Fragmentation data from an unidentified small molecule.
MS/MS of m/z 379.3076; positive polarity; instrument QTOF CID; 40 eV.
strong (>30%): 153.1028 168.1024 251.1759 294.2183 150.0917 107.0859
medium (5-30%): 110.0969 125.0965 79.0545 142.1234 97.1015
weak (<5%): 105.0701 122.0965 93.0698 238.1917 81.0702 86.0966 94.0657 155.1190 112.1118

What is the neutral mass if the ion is [M+H]+? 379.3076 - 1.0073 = 378.3003 Da.
How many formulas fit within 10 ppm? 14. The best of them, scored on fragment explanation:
C21H38N4O2 +2.2 ppm, 99%
C16H39ClN8 +4.5 ppm, 29%
C17H34N10 +9.3 ppm, 19%
The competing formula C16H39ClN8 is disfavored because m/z 142.1234, explained by C21H38N4O2 as C8H16NO+, is not a subformula ion of it.
Note: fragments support C21H38N4O2 best. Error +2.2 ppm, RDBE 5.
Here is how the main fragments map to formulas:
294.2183 C16H28N3O2+, loss of piperidine (C5H11N)
251.1759 C14H23N2O2+, loss of C7H16N2
168.1024 C9H14NO2+, loss of C12H25N3
153.1028 C8H13N2O+, loss of C13H26N2O
150.0917 C9H12NO+, loss of C12H27N3O
Fragment-to-structure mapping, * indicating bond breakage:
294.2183 *C1(CNC(=O)N2CC3CCC2C(CO)C3)CCN(C)CC1
168.1024 *C(=O)N1CC2CCC1C(CO)C2
150.0917 *CC1CC2CCC1N(C(*)=O)C2
Note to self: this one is CN1CCC(CNC(=O)N2CC3CCC2C(CO)C3)(N2CCCCC2)CC1, C21H38N4O2.
